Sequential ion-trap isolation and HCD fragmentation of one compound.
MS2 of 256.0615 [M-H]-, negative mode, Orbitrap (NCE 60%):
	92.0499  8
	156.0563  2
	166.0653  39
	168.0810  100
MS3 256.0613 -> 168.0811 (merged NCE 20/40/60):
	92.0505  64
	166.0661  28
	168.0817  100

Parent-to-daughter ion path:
C14H10NO4- -(C2O4)-> C12H10N-
{"formula": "C14H11NO4", "name": "4,4'-Iminodibenzoic acid", "smiles": "O=C(O)c1ccc(Nc2ccc(C(=O)O)cc2)cc1"}
